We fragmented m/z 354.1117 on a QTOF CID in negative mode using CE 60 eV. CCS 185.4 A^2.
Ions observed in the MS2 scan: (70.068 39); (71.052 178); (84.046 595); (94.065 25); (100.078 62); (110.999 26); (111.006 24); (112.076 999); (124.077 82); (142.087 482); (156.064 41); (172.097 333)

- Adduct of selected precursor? [M-H]-
- Formula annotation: C17H22ClNO5
- Major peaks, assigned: 142.087 C7H12NO2-; 112.076 C6H10NO-; 84.046 C4H6NO-
- Resolved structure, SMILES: O=C(O)CCN(C(=O)COCc1ccccc1Cl)C1CCOCC1
